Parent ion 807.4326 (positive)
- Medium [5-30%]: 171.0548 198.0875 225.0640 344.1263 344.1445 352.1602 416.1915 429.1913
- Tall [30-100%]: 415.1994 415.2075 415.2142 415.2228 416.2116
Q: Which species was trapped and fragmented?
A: [2M+Na]+
Q: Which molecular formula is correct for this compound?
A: C23H28N4O2
Q: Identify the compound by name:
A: 3-(3-methyl-2-oxo-2,3-dihydro-1H-1,3-benzodiazol-1-yl)-N-[2-phenyl-2-(pyrrolidin-1-yl)ethyl]propanamide
Q: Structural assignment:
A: Cn1c(=O)n(CCC(=O)NCC(c2ccccc2)N2CCCC2)c2ccccc21
Q: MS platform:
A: Bruker timsTOF Pro 2
Q: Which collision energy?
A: 60 eV
Q: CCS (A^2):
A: 285.6
